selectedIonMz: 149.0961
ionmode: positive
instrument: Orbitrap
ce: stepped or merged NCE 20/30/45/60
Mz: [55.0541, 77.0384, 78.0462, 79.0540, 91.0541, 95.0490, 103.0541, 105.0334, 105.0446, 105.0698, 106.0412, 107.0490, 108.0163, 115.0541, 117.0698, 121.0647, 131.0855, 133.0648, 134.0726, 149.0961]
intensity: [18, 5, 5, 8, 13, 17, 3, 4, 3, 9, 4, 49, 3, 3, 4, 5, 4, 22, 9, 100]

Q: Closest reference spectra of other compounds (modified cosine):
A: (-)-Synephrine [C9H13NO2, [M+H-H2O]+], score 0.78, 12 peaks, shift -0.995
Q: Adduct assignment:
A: [M+H]+
Q: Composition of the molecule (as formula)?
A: C10H12O
Q: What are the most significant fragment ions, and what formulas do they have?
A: 133.0648 C9H9O+; 107.0490 C7H7O+; 91.0541 C7H7+
Q: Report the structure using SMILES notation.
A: CC(C)c1cccc(=O)cc1
Q: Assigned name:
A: Nezukone
